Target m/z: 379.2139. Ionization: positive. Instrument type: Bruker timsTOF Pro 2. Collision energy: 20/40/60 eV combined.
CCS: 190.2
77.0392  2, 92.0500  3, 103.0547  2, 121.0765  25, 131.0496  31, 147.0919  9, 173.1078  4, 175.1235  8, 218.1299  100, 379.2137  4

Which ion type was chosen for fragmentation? [M+H]+. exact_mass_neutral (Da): 378.2056. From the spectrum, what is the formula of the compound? C22H26N4O2. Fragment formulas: 218.1299 C12H16N3O+; 131.0496 C9H7O+; 121.0765 C7H9N2+. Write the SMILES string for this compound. Cc1ccc(N2CCC(NC(=O)N(C)Cc3cc4ccccc4o3)CC2)nc1. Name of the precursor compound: 3-[(1-benzofuran-2-yl)methyl]-3-methyl-1-[1-(5-methylpyridin-2-yl)piperidin-4-yl]urea.
